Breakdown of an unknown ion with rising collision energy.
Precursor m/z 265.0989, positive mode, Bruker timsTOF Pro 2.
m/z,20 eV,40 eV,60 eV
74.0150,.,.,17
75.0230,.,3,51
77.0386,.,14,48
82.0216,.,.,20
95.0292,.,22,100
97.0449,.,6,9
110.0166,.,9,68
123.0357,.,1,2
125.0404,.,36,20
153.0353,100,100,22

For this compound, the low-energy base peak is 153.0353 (C8H6FO2+) and the high-energy base peak is 95.0292 (C6H4F+).
adduct	[M+H]+
fragments	153.0353 C8H6FO2+; 125.0404 C7H6FO+; 110.0166 C6H3FO+; 95.0292 C6H4F+; 82.0216 C5H3F+; 77.0386 C6H5+; 75.0230 C6H3+; 74.0150 C6H2+
formula	C13H13FN2O3
smiles	COc1ccc(C(=O)NCc2cc(C)on2)cc1F
